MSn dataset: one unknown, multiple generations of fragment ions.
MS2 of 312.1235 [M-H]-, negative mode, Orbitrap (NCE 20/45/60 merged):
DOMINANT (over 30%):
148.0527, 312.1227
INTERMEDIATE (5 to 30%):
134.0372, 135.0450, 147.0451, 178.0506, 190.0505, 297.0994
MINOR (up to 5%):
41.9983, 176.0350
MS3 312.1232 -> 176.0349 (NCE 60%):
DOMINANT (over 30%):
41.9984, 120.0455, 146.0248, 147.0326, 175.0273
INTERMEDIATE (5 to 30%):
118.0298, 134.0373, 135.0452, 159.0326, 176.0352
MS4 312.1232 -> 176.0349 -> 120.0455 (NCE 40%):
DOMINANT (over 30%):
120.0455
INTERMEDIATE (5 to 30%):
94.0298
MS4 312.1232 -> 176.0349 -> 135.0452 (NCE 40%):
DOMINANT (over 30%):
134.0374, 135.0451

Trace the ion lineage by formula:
C18H18NO4- -(C9H12O)-> C9H6NO3- -(C2O2)-> C7H6NO-
Which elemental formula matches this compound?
C18H19NO4
What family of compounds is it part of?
Methoxyphenols
In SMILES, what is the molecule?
c1cc(CCNC(=O)C=Cc2ccc(O)c(OC)c2)ccc1O
What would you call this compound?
N-trans-Feruloyltyramine
What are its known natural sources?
Piper nigrum, Tinospora crispa, among others
